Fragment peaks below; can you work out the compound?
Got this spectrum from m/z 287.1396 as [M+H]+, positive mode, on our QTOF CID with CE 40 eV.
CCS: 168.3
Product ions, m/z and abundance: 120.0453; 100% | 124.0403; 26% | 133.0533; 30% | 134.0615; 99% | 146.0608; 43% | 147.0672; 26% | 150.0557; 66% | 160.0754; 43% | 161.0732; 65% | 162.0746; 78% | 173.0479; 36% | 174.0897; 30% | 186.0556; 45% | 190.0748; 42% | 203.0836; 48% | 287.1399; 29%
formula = C16H18N2O3
smiles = CCC1CN(C(=O)c2oc(C)nc2C)c2ccccc2O1
name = 4-(2,4-dimethyl-1,3-oxazole-5-carbonyl)-2-ethyl-3,4-dihydro-2H-1,4-benzoxazine
